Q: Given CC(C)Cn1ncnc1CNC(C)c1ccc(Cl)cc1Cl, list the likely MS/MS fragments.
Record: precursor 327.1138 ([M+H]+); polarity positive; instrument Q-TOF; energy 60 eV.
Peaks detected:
strong (>30%): 70.0409 82.0408 101.0391 102.0467 137.0157 172.9926
medium (5-30%): 75.0239
weak (<5%): 74.0161 99.0673 129.0455
